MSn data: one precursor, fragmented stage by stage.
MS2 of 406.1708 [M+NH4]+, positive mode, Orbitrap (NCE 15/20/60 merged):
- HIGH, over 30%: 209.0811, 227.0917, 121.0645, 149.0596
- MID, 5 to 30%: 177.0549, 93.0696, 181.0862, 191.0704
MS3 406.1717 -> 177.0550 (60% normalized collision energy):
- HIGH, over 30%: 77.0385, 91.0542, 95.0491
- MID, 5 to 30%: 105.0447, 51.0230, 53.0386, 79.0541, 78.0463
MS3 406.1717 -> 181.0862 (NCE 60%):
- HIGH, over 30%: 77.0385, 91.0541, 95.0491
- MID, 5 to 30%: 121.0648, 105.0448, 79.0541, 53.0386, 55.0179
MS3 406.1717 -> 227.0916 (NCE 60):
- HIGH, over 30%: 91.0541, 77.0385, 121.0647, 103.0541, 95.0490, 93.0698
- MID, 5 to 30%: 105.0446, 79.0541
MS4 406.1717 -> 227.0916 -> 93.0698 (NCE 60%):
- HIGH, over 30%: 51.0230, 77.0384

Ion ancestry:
C17H28NO10+ -(C7H19NO7)-> C10H9O3+
C17H28NO10+ -(C7H15NO7)-> C10H13O3+
C17H28NO10+ -(C6H13NO5)-> C11H15O5+ -(C4H6O5)-> C7H9+
Formula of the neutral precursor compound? C17H24O10. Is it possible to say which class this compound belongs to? Prenol lipids / Terpene glycosides. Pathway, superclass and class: Terpenoids > Monoterpenoids. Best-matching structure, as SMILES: COC(=O)C1=COC(OC2OC(CO)C(O)C(O)C2O)C2C(CO)=CCC12. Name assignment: Geniposide.
